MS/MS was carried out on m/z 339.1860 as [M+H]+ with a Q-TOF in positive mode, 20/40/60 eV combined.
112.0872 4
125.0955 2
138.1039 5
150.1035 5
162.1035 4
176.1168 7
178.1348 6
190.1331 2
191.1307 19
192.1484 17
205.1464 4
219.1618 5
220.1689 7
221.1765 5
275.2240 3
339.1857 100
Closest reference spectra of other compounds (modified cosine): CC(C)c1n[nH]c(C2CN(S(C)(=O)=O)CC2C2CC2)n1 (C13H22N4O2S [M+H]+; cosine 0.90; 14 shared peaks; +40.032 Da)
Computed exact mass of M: 338.1776
Formula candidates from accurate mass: C13H24F6N2O (-1.7 ppm), C16H26N4O2S (+3.2 ppm), C20H28ClFO (-7.5 ppm); 34 CHNOPSFCl formulas within 10 ppm
Formula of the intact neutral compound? C16H26N4O2S
State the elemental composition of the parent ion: C16H27N4O2S+
Annotation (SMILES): C=CCCS(=O)(=O)N1CC(c2nc(C(C)C)n[nH]2)C(C2CC2)C1
